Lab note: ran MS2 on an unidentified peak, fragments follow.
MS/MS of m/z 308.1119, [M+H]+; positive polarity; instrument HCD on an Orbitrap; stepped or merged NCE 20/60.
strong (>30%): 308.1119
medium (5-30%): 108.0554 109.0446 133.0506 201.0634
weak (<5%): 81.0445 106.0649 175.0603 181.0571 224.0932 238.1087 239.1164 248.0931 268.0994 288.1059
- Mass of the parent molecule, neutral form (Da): 307.1045
- formula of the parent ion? C14H13F3N5+
- Precursor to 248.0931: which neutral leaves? F3H3
- Proposed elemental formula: C14H12F3N5
- how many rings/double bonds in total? 10
- SMILES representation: c1(Nc2ncnc3c2cnn3C)cccc(CC(F)(F)F)c1
